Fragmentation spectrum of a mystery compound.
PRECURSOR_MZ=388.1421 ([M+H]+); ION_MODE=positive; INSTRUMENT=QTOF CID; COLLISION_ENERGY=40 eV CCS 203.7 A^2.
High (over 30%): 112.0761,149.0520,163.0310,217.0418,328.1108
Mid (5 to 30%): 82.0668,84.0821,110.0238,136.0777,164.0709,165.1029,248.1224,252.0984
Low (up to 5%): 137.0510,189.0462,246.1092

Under [M+H]+, neutral M equals 388.1421 - 1.0073 = 387.1348 Da.
Of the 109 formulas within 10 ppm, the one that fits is C18H18FN5O4 (+1.4 ppm, RDBE 12).
Taking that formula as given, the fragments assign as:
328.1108 C17H15FN3O3+, loss of CH4N2O
217.0418 C11H6FN2O2+, loss of C7H13N3O2
164.0709 C9H10NO2+, loss of C9H9FN4O2
163.0310 C8H4FN2O+, loss of C10H15N3O3
149.0520 C8H6FN2+, loss of C10H13N3O4
112.0761 C6H10NO+, loss of C12H9FN4O3
110.0238 C5H4NO2+, loss of C13H15FN4O2
84.0821 C5H10N+, loss of C13H9FN4O4; tetrahydropyridinium (piperidine type)
82.0668 C5H8N+, loss of C13H11FN4O4
Structural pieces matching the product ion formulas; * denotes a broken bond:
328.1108 *C(=O)CC(*)C(=O)N1CCCC(c2nc(-c3ccc(F)cc3)no2)C1
163.0310 *c1nc(-c2ccc(F)cc2)no1
112.0761 *C(=O)N1CCCC(*)C1
84.0821 *C1CCCN(*)C1
Formula C18H18FN5O4 - structure O=C1CC(C(=O)N2CCCC(c3nc(-c4ccc(F)cc4)no3)C2)NC(=O)N1.
No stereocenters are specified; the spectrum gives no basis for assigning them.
